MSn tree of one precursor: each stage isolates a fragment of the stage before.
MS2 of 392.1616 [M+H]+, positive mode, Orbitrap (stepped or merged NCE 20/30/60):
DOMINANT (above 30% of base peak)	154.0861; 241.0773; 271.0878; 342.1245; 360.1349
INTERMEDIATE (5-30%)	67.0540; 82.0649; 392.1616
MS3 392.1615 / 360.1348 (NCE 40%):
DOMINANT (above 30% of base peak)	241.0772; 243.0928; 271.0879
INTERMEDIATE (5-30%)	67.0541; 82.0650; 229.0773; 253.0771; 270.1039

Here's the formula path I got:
C19H23FN3O5+, minus CH4O gives C18H19FN3O4+
{"formula": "C19H22FN3O5", "name": "METHYL 4-{[1-(ETHOXYCARBONYL)PIPERIDIN-4-YL]AMINO}-6-FLUORO-2-OXO-1,2-DIHYDROQUINOLINE-3-CARBOXYLATE", "smiles": "CCOC(=O)N1CCC(Nc2c(C(=O)OC)c(=O)[nH]c3ccc(F)cc23)CC1"}
